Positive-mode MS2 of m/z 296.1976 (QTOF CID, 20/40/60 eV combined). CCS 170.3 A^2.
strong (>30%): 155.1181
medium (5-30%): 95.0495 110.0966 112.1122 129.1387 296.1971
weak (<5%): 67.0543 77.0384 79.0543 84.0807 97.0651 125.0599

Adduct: [M+H]+
Formula: C15H25N3O3
Smiles: COCC(NC(=O)NCC1CCCN(C)C1)c1ccco1
